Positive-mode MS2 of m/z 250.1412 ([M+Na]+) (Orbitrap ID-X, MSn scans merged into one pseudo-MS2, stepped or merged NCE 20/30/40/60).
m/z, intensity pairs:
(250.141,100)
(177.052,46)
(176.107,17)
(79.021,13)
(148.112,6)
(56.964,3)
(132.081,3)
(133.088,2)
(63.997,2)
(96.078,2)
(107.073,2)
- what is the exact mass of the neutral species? 227.1521
- What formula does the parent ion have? C12H21NNaO3+
- Give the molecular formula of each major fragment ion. 177.052 C8H10NaO3+; 176.107 C11H14NO+; 148.112 C10H14N+
- Which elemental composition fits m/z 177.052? C8H10NaO3+
- Neutral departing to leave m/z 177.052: C4H11N
- Which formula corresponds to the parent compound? C12H21NO3
- RDBE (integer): 3
- What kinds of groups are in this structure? carboxylic acid, amide
- Putative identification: 1-[(tert-butylcarbamoyl)methyl]cyclopentane-1-carboxylic acid
- Translate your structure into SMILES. C1CCCC1(CC(=O)NC(C)(C)C)C(=O)O
